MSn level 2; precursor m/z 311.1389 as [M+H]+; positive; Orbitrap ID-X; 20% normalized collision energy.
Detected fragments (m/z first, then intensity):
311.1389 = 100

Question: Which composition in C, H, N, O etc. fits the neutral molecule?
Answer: C18H18N2O3
Question: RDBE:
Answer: 11
